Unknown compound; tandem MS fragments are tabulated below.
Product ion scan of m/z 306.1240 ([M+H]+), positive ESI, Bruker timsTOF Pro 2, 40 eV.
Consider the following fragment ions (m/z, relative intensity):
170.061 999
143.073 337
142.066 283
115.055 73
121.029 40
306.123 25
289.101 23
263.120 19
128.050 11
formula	C18H15N3O2
smiles	Cc1ccc2cc(C(=O)Nc3ccc(C(N)=O)cc3)ccc2n1
